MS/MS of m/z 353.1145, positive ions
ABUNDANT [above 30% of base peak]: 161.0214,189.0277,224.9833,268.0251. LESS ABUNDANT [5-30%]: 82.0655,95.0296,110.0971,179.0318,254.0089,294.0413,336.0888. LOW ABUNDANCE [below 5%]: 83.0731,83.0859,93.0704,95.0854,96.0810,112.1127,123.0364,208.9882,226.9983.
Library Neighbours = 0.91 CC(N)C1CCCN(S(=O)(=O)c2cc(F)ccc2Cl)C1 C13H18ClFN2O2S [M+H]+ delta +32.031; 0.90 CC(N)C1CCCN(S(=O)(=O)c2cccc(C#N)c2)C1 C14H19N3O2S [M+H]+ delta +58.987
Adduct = [M+H]+
Formula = C14H19F3N2O3S
Fragments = 268.0251 C9H9F3NO3S+, 224.9833 C7H4F3O3S+, 161.0214 C7H4F3O+
Groups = primary amine, sulfonamide, benzene ring, piperidine, trifluoromethyl
Smiles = CC(N)C1CCCN(S(=O)(=O)c2cccc(OC(F)(F)F)c2)C1
Instrument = Bruker timsTOF Pro 2
Collision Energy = 40 eV
Ccs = 177.1
